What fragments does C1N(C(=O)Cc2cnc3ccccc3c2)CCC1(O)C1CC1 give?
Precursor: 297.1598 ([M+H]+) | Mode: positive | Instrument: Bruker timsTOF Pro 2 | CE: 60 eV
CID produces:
Tall: m/z 115.0546 142.0657 [C10H8N+] 143.0736 [C10H9N+]
Medium: m/z 89.0386 [C7H5+] 170.0610 [C11H8NO+]
Short: m/z 68.0495 [C4H6N+] 91.0543 [C7H7+] 128.0500 [C9H6N+] 141.0568 [C10H7N+] 149.0604 [C9H9O2+]
